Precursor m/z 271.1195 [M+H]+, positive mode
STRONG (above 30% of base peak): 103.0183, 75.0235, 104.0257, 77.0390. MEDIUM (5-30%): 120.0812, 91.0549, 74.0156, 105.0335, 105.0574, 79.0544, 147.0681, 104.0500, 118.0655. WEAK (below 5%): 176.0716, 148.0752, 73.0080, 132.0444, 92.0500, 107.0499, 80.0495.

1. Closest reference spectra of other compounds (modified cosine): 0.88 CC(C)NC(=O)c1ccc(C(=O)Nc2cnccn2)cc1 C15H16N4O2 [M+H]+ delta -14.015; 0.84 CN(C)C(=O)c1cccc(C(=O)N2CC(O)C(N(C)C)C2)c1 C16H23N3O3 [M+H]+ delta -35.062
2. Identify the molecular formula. C14H14N4O2
3. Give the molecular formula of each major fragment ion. 104.0257 C5H2N3+; 103.0183 C7H3O+; 75.0235 C6H3+
4. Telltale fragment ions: 105.0335 = benzoyl, 77.0390 = phenyl
5. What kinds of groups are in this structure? amide, benzene ring
6. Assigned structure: c1cncc(NC(=O)c2ccc(C(=O)N(C)C)cc2)n1
7. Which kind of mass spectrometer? Bruker timsTOF Pro 2
8. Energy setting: 60 eV
9. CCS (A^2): 169.2
